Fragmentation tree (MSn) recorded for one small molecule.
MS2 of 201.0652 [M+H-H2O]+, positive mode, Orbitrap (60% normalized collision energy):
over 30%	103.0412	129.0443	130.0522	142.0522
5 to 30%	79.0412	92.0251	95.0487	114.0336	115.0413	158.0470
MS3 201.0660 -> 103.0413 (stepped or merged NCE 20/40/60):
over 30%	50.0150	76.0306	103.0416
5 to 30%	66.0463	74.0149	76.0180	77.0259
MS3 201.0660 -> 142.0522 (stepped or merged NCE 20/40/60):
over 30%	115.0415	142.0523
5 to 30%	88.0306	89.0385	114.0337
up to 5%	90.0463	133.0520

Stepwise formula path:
C11H9N2O2+ -(C2H3O2)-> C9H6N2+
Question: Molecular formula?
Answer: C11H10N2O3
Question: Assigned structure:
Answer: COc1cccc(-n2ccc(C(=O)O)n2)c1
